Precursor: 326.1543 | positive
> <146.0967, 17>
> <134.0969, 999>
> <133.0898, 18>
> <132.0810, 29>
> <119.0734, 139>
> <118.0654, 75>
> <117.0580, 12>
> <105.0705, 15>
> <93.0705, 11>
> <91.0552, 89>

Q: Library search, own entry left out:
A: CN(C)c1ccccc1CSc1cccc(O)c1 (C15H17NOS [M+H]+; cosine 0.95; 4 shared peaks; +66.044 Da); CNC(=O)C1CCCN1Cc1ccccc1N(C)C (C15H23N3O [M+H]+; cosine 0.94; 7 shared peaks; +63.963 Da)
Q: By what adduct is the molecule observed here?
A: [M+H]+
Q: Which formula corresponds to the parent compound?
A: C15H23N3O3S
Q: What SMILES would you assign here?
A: Cc1cccc(N2CCN(S(=O)(=O)N3CCOCC3)CC2)c1
Q: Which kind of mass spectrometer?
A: Bruker timsTOF Pro 2
Q: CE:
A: 60 eV
Q: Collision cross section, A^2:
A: 173.9
